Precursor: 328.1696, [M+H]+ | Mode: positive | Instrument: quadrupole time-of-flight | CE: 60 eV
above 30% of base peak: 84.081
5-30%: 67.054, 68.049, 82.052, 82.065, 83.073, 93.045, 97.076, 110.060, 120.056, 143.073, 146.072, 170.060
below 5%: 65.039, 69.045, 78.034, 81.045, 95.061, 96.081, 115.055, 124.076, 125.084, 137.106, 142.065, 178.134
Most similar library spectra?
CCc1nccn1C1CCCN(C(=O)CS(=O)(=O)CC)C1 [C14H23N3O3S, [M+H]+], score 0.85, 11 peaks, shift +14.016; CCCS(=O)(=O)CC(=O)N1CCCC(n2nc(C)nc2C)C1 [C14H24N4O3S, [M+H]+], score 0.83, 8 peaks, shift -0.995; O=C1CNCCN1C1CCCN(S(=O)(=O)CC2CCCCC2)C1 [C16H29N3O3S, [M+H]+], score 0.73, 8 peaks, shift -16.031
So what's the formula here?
C15H25N3O3S
Key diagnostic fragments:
84.081 = tetrahydropyridinium (piperidine type)
In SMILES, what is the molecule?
CCCS(=O)(=O)CC(=O)N1CCCC(n2ccnc2CC)C1
Identify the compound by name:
1-[3-(2-ethyl-1H-imidazol-1-yl)piperidin-1-yl]-2-(propane-1-sulfonyl)ethan-1-one
